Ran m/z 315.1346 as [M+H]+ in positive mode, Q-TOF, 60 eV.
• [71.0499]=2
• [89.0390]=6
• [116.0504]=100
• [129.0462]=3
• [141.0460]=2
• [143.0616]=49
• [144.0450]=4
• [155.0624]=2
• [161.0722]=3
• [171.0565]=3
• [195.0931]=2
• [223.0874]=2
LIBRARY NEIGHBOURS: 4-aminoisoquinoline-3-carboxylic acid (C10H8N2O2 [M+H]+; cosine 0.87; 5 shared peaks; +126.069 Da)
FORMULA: C17H18N2O4
FRAGMENTS: 161.0722 C9H9N2O+, 144.0450 C9H6NO+, 143.0616 C9H7N2+
GROUPS: ester; amide; benzene ring; pyridine
SMILES: c1(NC(=O)C2CCCO2)cc(C(=O)OCC)nc2ccccc12
